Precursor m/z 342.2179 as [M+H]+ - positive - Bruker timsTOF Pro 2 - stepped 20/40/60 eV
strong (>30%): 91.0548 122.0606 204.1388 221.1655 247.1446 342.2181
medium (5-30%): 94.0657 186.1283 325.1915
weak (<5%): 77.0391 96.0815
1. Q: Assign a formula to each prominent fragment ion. 204.1388 C13H18NO+, 122.0606 C7H8NO+, 91.0548 C7H7+
2. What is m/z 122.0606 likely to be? C7H8NO+
3. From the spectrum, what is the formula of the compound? C20H27N3O2
4. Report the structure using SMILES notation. Cc1cc(C)c(C(=O)NC2CN(Cc3ccccc3)CCC2CO)[nH]1
